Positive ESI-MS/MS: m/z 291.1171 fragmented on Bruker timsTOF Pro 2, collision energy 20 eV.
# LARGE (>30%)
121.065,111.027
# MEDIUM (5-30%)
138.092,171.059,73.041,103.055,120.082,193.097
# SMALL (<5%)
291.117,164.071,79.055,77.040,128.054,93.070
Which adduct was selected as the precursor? [M+H]+
Which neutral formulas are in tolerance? C11H21ClF2O4 (+0.6 ppm), C15H18N2O2S (+3.2 ppm), C14H20ClFO3 (+4.6 ppm); 38 CHNOPSFCl formulas within 10 ppm
Which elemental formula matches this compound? C15H18N2O2S
Can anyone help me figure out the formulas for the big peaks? 171.059 C7H11N2OS+, 138.092 C8H12NO+, 121.065 C8H9O+, 111.027 C6H7S+, 73.041 C2H5N2O+
Putative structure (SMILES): C(NC(=O)NC(CO)c1ccccc1)c1sccc1C
